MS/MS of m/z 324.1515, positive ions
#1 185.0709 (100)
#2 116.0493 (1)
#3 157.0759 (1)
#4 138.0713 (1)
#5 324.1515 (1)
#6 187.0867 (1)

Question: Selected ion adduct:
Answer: [M+H]+
Question: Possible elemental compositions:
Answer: C11H20ClF2N7 (+1.7 ppm), C8H21ClF3N7O (-1.8 ppm), C19H18FN3O (+2.6 ppm), C9H16F3N9O (+3.8 ppm), C19H21N3S (-4.3 ppm); 21 CHNOPSFCl formulas within 5 ppm
Question: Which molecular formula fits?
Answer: C19H18FN3O
Question: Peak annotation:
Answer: 185.0709 C11H9N2O+
Question: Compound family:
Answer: Organic oxygen compounds > Organooxygen compounds > Ethers
Question: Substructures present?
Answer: secondary amine; benzene ring; pyrimidine; aryl fluoride
Question: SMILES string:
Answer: Fc1ccccc1CCNCc1cccc(Oc2ncccn2)c1
Question: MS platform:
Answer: Orbitrap ID-X
Question: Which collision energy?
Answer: 30% (normalized)
